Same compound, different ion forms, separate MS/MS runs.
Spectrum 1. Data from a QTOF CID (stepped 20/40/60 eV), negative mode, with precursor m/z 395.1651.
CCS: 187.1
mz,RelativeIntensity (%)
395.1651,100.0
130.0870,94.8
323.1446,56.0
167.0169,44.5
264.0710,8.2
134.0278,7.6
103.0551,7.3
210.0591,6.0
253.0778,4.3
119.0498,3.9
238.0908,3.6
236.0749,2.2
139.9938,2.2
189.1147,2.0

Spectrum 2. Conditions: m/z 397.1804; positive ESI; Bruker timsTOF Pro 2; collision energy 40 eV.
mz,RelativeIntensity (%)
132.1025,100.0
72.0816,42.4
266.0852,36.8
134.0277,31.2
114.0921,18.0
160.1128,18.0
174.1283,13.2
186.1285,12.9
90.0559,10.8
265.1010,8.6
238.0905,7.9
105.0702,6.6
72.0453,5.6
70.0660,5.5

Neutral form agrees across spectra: 396.1724 from 395.1651 as [M-H]-; 396.1731 from 397.1804 as [M+H]+.
Question: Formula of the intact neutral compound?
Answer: C19H28N2O5S
Question: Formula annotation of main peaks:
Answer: from the [M+H]+ precursor, 266.0852 C13H16NO3S+; 134.0277 C4H8NO2S+; 132.1025 C6H14NO2+; 114.0921 C6H12NO+; 72.0816 C4H10N+
Question: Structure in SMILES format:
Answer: CC(C)N(CCC(=O)O)C(=O)CCc1ccc(S(=O)(=O)N2CCCC2)cc1
